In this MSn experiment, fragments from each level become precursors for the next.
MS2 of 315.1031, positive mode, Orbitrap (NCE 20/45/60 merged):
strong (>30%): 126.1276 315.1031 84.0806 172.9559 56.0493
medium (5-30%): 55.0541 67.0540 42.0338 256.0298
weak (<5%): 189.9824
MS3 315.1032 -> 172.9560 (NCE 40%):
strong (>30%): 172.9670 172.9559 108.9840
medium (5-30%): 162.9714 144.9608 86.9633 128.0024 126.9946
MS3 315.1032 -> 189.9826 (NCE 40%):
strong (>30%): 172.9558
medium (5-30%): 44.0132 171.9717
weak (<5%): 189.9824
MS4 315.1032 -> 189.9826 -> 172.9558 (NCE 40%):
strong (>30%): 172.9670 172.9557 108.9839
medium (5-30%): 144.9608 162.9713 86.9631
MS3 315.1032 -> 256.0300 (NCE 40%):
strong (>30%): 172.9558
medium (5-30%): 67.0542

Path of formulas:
C15H21Cl2N2O+ -(C8H18N2)-> C7H3Cl2O+
C15H21Cl2N2O+ -(C8H15N)-> C7H6Cl2NO+ -(H3N)-> C7H3Cl2O+
C15H21Cl2N2O+ -(C3H9N)-> C12H12Cl2NO+
ADDUCT	[M+H]+
FORMULA	C15H20Cl2N2O
SMILES	CC(C)N1CCC(NC(=O)c2c(Cl)cccc2Cl)CC1
